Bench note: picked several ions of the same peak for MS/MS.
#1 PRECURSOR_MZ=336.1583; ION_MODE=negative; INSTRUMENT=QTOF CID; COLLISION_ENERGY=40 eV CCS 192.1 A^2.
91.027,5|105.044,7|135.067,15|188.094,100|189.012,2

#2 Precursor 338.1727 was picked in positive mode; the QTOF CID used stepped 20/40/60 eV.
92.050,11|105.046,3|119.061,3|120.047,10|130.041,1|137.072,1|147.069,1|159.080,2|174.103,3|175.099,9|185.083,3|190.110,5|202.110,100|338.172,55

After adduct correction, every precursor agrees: 337.1656 from 336.1583 as [M-H]-; 337.1654 from 338.1727 as [M+H]+.
{"formula": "C17H19N7O", "fragments": "from the [M+H]+ precursor, 202.110 C10H12N5+; 190.110 C9H12N5+; 175.099 C9H11N4+; 120.047 C7H6NO+; 92.050 C6H6N+", "name": "5-[7-(5-ethyl-4H-1,2,4-triazol-3-yl)-2H,4H,5H,6H,7H-pyrazolo[4,3-c]pyridine-5-carbonyl]-2-methylpyridine", "smiles": "CCc1nnc(C2CN(C(=O)c3ccc(C)nc3)Cc3c[nH]nc32)[nH]1"}
